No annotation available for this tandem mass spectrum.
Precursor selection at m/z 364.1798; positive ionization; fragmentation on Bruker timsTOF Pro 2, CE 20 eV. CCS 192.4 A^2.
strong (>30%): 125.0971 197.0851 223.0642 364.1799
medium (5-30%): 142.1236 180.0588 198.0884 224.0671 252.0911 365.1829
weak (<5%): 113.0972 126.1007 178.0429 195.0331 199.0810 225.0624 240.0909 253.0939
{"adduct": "[M+H]+", "formula": "C19H26ClN3O2", "smiles": "C=C(C)C1OCCC1CNC(=O)NC1CCN(c2cccc(Cl)c2)C1"}
